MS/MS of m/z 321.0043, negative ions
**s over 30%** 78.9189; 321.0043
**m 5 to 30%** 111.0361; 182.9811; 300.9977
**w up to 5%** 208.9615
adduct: [M-H]-
formula: C14H12BrFN2O
smiles: Cc1c(Br)cccc1CC(=O)Nc1ccncc1F
instrument: Bruker timsTOF Pro 2
collision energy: 20/40/60 eV combined
ccs: 164.8
